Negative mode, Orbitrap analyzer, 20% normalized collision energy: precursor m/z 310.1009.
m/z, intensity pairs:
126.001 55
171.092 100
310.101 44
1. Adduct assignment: [M-H]-
2. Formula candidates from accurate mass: C6H17ClF3N7O2 (-0.8 ppm), C15H19FNO3P (-1.5 ppm), C17H17N3OS (-3.4 ppm), C9H15F6N3O2 (+4.3 ppm); 22 CHNOPSFCl formulas within 5 ppm
3. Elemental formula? C17H17N3OS
4. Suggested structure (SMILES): Cn1nccc1-c1ccc(CCNC(=O)c2ccsc2)cc1
5. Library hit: N-{2-[4-(1-methyl-1H-pyrazol-5-yl)phenyl]ethyl}thiophene-3-carboxamide
